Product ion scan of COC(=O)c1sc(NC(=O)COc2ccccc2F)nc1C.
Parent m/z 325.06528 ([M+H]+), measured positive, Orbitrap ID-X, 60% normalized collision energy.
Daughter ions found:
97.04449:37[C6H6F+] 112.00866:23[C4H4N2S+] 114.02432:21[C4H6N2S+] 125.03940:23[C7H6FO+] 140.00363:14[C5H4N2OS+] 141.01143:58[C5H5N2OS+] 153.01137:18[C6H5N2OS+] 158.02674:18[C6H8NO2S+] 172.02992:71[C6H8N2O2S+] 173.03780:32[C6H9N2O2S+] 185.03773:100[C7H9N2O2S+] 199.01697:32[C7H7N2O3S+]
